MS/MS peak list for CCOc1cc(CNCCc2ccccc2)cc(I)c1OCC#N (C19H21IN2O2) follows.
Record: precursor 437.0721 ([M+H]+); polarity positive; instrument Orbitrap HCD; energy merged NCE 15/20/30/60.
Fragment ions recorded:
    103.0543|4 (C8H7+)
    105.0335|12
    105.0573|4
    121.0649|7
    131.0492|8
    218.9308|4
    231.9384|29 (C7H5IO+)
    232.9463|17 (C7H6IO+)
    247.9334|4
    260.9412|23 (C8H6IO2+)
    315.9829|100 (C11H11INO2+)
    437.0719|20 (C19H22IN2O2+)
